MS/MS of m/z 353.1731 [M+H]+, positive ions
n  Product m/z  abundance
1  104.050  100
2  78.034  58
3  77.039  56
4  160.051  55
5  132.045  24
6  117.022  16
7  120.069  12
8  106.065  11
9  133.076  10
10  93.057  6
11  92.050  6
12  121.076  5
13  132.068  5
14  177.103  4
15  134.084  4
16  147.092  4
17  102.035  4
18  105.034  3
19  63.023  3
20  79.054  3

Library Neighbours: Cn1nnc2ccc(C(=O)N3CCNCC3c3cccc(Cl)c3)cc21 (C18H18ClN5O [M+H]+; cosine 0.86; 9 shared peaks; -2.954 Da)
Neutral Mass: 352.1648
Candidate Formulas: C11H25F4N4O2P (+2.0 ppm), C18H20N6O2 (+3.0 ppm), C17H27F3O2S (-7.3 ppm); 57 CHNOPSFCl formulas within 10 ppm
Formula: C18H20N6O2
Fragments: 104.050 C7H6N+, 78.034 C5H4N+, 77.039 C6H5+
Diagnostic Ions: 77.039 = phenyl
Smiles: Cn1nnc2ccc(C(=O)NCc3cccc(N4CCOCC4)n3)cc21
Name: 1-methyl-N-{[6-(morpholin-4-yl)pyridin-2-yl]methyl}-1H-1,2,3-benzotriazole-6-carboxamide
Instrument: Bruker timsTOF Pro 2
Collision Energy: 60 eV
Ccs: 189.3
